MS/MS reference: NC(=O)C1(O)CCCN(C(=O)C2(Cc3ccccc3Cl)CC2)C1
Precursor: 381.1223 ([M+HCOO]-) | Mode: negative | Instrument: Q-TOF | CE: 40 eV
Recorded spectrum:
m/z 98.060; 31 = C5H8NO- | 125.071; 100 = C6H9N2O- | 143.082; 70 = C6H11N2O2- | 178.086; 29 = C10H12NO2- | 191.023; 14 | 191.030; 18 | 235.099; 10 | 279.011; 2 | 299.097; 44 = C17H16ClN2O- | 318.083; 8 | 335.116; 64 = C17H20ClN2O3-.
CCS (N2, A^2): 186.5
